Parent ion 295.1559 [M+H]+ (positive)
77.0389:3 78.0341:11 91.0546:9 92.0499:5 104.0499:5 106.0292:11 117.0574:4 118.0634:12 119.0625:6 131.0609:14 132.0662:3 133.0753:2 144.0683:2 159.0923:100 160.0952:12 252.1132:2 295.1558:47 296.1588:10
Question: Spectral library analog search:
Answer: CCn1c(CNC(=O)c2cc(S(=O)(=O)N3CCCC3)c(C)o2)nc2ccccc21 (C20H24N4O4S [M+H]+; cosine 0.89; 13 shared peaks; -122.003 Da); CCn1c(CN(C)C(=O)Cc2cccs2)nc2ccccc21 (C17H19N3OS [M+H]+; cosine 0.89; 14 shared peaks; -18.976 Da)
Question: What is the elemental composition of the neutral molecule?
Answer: C17H18N4O
Question: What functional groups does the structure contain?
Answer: amide; benzene ring; pyridine; imidazole
Question: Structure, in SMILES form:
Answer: CCn1c(CN(C)C(=O)c2cccnc2)nc2ccccc21
Question: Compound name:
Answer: N-[(1-ethyl-1H-1,3-benzodiazol-2-yl)methyl]-N-methylpyridine-3-carboxamide
Question: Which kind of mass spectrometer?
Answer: Bruker timsTOF Pro 2
Question: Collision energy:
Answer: stepped 20/40/60 eV
Question: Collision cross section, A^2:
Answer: 171.2
